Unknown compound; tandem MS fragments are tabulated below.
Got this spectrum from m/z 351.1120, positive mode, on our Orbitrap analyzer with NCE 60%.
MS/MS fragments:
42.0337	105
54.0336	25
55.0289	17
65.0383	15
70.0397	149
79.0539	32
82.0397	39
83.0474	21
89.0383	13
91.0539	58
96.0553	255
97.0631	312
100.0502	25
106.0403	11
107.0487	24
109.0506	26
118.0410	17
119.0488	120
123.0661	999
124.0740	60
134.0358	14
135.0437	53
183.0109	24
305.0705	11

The [M+H]+ assignment implies a neutral mass of 351.1120 - 1.0073 = 350.1047 Da.
Of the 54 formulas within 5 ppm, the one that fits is C15H18N4O4S (-0.4 ppm, RDBE 9).
Formulas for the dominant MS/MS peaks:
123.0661 C5H7N4+, loss of C10H12O4S
119.0488 C8H7O+, loss of C7H12N4O3S
97.0631 C4H7N3+, loss of C11H12NO4S
96.0553 C4H6N3+, loss of C11H13NO4S
70.0397 C2H4N3+, loss of C13H15NO4S
Record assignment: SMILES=CCOC(=O)c1cc(S(=O)(=O)N2CCn3cnnc3C2)ccc1C; formula=C15H18N4O4S
